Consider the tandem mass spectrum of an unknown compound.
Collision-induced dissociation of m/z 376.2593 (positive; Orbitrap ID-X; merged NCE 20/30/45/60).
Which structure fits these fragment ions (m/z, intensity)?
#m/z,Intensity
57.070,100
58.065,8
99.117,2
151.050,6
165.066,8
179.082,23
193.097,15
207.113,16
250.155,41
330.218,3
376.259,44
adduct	[M+H]+
diagnostic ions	57.070 = butyl cation
formula	C21H33N3O3
groups	ester; amide; pyridine
smiles	CCOC(=O)c1ccc(N2CCCN(C(=O)C(C)C(CC)CC)CC2)nc1
name	ethyl 6-[4-(3-ethyl-2-methylpentanoyl)-1,4-diazepan-1-yl]pyridine-3-carboxylate
